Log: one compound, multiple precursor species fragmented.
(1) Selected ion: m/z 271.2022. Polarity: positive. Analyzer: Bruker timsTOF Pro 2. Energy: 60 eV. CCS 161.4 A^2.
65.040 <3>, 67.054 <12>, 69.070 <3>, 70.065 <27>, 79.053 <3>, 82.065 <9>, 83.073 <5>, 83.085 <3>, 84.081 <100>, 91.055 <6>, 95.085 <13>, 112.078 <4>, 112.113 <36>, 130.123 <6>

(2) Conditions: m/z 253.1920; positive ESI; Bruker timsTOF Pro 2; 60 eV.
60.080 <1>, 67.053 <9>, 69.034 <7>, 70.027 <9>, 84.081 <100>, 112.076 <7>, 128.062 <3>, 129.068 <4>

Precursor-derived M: 270.1949 from 271.2022 as [M+H]+; 270.1953 from 253.1920 as [M+H-H2O]+.
Which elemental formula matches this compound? C14H26N2O3
Which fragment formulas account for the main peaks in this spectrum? from the [M+H]+ precursor, 112.113 C7H14N+, 95.085 C7H11+, 84.081 C5H10N+, 70.065 C4H8N+, 67.054 C5H7+
Structure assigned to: N-{2-[2-(2-hydroxyethyl)piperidin-1-yl]-2-oxoethyl}-2,2-dimethylpropanamide
Which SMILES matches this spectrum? CC(C)(C)C(=O)NCC(=O)N1CCCCC1CCO
